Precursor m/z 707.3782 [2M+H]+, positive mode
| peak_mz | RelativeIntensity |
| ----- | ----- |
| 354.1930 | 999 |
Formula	C19H23N5O2
Fragments	354.1930 C19H24N5O2+
Rdbe	11
Instrument	Bruker timsTOF Pro 2
Collision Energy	20 eV
Ccs	275.0
